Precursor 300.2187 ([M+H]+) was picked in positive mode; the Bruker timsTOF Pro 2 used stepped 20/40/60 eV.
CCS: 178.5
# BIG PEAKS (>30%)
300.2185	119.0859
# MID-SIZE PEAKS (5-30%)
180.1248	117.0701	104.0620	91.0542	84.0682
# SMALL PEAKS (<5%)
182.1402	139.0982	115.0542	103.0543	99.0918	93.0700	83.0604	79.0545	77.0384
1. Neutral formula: C17H25N5
2. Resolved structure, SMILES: C1CN(Cc2n[nH]c(C)n2)CCN1Cc1c(C)cccc1C
